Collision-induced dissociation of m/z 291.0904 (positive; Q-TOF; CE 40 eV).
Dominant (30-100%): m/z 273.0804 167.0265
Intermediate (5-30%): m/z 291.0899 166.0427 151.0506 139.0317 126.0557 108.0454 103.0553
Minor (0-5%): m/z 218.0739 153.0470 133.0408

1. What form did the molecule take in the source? [M+H]+
2. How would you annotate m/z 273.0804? C15H14ClN2O+
3. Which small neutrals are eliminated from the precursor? H2O (water) to 273.0804
4. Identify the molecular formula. C15H15ClN2O2
5. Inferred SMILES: Cc1cc(Cl)c(C(=O)Nc2c[nH]c(=O)c(C)c2)cc1C
